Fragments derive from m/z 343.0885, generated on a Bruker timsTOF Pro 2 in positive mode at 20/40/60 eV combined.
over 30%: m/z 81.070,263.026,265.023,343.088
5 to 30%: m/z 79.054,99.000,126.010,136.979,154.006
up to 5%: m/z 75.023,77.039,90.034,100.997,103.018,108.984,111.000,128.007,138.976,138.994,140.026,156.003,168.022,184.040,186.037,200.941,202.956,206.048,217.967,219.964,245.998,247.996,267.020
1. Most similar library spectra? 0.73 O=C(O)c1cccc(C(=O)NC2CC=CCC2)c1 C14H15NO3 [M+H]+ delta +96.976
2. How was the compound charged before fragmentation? [M+H]+
3. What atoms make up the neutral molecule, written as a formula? C15H19ClN2O3S
4. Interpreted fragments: 263.026 C9H12ClN2O3S+; 81.070 C6H9+; 79.054 C6H7+
5. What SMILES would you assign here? CN(C)S(=O)(=O)c1cc(C(=O)NC2(C)CC=CC2)ccc1Cl
